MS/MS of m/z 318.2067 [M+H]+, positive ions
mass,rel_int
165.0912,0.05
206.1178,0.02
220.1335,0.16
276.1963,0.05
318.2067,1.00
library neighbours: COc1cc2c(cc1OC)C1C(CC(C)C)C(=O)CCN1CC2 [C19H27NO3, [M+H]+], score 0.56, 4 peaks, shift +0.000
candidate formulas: C19H27NO3 (+1.0 ppm), C16H28FNO4 (-2.6 ppm), C13H28N5O2P (+4.3 ppm); 7 CHNOPSFCl formulas within 5 ppm
formula: C19H27NO3
fragments: 276.1963 C17H26NO2+, 220.1335 C13H18NO2+, 165.0912 C10H13O2+
class: Organoheterocyclic compounds / Tetrahydroisoquinolines
smiles: COc1cc2c(cc1OC)C1CC(=O)C(CC(C)C)CN1CC2
instrument: Orbitrap ID-X
collision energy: 20% (normalized)
